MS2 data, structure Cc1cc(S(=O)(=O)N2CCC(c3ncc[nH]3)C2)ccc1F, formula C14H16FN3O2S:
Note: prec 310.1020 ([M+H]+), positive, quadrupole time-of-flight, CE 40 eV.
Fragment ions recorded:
STRONG [> 30 %]: 95.061 | MEDIUM [5–30 %]: 69.046 / 82.054 / 94.053 / 109.045 / 109.068 / 136.088 / 173.007 / 310.103 | WEAK [≤ 5 %]: 93.045 / 107.061 / 108.069 / 119.061 / 121.076 / 137.052 / 200.049
